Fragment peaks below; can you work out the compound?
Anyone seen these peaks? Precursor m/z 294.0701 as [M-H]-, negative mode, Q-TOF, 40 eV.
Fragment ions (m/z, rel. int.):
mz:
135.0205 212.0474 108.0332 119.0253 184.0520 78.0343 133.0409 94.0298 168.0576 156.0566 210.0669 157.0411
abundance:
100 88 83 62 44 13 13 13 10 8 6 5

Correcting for [M-H]-, the parent compound comes out at 294.0701 + 1.0073 = 295.0774 Da.
Formula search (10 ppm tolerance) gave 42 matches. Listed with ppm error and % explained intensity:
C13H11F2N3O3 +1.8 ppm, 100%
C16H10FN3O2 +5.7 ppm, 100%
C11H11ClFN7 +8.6 ppm, 100%
Equally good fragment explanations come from C13H11F2N3O3 and C16H10FN3O2. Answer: C13H11F2N3O3, with +1.8 ppm error and RDBE 9.
Fragment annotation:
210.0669 C12H8N3O-, loss of CH2F2O2
184.0520 C10H6N3O-, loss of C3H4F2O2
135.0205 C6H3N2O2-, loss of C7H7F2NO
133.0409 C7H5N2O-, loss of C6H5F2NO2
119.0253 C6H3N2O-, loss of C7H7F2NO2
108.0332 C5H4N2O-, loss of C8H6F2NO2
94.0298 C5H4NO-, loss of C8H6F2N2O2
78.0343 C5H4N-, loss of C8H6F2N2O3
Cleaved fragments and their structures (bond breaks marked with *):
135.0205 *NC(=O)c1ncccc1O
108.0332 *Nc1cccnc1O*
94.0298 *c1ncccc1O
The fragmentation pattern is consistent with O=C(Nc1cccnc1OCC(F)F)c1ncccc1O, formula C13H11F2N3O3.
